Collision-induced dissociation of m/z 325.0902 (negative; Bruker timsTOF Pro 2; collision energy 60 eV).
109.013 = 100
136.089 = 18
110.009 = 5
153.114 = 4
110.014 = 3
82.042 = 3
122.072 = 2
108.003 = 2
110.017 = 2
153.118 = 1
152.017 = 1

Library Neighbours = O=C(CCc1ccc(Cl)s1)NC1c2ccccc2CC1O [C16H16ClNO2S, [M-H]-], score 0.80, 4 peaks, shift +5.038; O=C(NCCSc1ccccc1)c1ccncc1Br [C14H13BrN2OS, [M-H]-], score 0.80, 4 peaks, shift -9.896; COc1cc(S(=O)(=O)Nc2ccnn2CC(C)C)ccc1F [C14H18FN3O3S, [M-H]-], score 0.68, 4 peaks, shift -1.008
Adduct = [M-H]-
Formula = C14H19ClN4OS
Precursor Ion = C14H18ClN4OS-
Groups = amide, thiophene, aryl chloride
Smiles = [nH]1c(C)nnc1C(NC(=O)CCc1ccc(Cl)s1)C(C)C
